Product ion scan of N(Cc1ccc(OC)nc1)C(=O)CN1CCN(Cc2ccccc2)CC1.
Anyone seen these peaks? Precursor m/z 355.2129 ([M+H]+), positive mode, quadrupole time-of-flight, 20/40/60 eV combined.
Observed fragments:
Product m/z|height (%)|ion
355.2135|100|C20H27N4O2+
263.1502|2|C13H19N4O2+
189.1390|32|C12H17N2+
146.0967|6|C10H12N+
141.0899|3|
122.0605|43|C7H8NO+
99.0920|5|C5H11N2+
97.0763|9|C5H9N2+
94.0654|5|C6H8N+
91.0546|55|C7H7+
70.0652|5|C4H8N+
Collision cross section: 187.4
